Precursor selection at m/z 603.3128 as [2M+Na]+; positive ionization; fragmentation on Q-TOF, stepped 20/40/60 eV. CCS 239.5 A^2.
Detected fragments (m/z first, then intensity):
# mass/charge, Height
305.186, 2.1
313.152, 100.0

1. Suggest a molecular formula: C16H22N2O3
2. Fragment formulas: 313.152 C16H22N2NaO3+
3. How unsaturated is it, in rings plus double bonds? 7
4. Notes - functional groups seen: urea, benzene ring
5. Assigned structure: O=C(NCC1CCCO1)NCC1Cc2ccccc2CO1
